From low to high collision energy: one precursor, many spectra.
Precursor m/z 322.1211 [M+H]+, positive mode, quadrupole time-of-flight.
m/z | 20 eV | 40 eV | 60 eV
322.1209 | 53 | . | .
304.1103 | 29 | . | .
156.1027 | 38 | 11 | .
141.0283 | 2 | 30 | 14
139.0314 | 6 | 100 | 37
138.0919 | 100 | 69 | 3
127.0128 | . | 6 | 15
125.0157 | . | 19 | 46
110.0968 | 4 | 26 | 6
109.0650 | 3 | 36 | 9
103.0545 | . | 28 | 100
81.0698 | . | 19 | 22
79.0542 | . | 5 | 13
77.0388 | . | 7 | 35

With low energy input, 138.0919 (C8H12NO+) is the prominent product ion; with high energy input, 103.0545 (C8H7+) is.
Q: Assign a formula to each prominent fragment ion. 304.1103 C17H19ClNO2+, 156.1027 C8H14NO2+, 139.0314 C8H8Cl+, 138.0919 C8H12NO+, 125.0157 C7H6Cl+, 110.0968 C7H12N+, 109.0650 C7H9O+, 103.0545 C8H7+
State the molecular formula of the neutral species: C17H20ClNO3
Connectivity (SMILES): O=C(O)C1CC12CCN(C(=O)CCc1ccccc1Cl)CC2
